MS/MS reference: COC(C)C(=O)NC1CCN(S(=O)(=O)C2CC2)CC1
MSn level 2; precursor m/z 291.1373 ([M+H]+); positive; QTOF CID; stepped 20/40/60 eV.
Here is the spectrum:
strong (>30%): 134.028 [C4H8NO2S+] 188.074 [C8H14NO2S+] 205.101 [C8H17N2O2S+] 231.117 [C10H19N2O2S+] 259.112 [C11H19N2O3S+] 291.138 [C12H23N2O4S+]
medium (5-30%): 82.066 [C5H8N+] 83.073 [C5H9N+] 84.082 [C5H10N+] 105.001 [C3H5O2S+] 124.113 [C8H14N+] 137.108 [C8H13N2+] 153.103 [C8H13N2O+] 154.110 [C8H14N2O+]
CCS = 161.9
